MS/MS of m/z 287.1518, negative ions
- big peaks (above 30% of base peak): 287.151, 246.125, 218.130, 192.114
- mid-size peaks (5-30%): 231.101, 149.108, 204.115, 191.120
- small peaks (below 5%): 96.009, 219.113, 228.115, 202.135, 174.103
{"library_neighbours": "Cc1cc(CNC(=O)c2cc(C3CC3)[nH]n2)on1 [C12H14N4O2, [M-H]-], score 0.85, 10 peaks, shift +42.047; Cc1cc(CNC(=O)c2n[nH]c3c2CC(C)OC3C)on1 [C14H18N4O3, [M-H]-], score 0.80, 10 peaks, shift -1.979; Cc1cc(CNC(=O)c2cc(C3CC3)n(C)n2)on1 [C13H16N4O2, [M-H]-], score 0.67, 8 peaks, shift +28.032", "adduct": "[M-H]-", "neutral_mass": "288.1586", "candidate_formulas": "C8H20N10S (-0.8 ppm), C15H20N4O2 (+1.6 ppm), C9H22F2N4O4 (-6.4 ppm); 14 CHNOPSFCl formulas within 10 ppm", "formula": "C15H20N4O2", "rdbe": "8", "smiles": "Cc1cc(CNC(=O)c2cc(C3CCCCC3)n[nH]2)on1", "instrument": "Bruker timsTOF Pro 2", "collision_energy": "20 eV", "ccs": "179.5"}
